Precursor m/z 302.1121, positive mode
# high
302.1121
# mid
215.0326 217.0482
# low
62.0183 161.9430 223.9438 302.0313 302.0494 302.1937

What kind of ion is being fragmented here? [M+H]+
Candidate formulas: C16H16FN3S (-0.2 ppm), C10H24ClN3OS2 (-0.4 ppm), C13H14F3N3O2 (+3.4 ppm); 19 CHNOPSFCl formulas within 5 ppm
Determine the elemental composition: C16H16FN3S
Name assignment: N-(4,5-dihydro-1H-imidazol-2-yl)-N-{2-[(4-fluorophenyl)sulfanyl]benzyl}amine
Which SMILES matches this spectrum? Fc1ccc(Sc2ccccc2CNC2=NCCN2)cc1
Instrument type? Orbitrap ID-X
Which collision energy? NCE 20
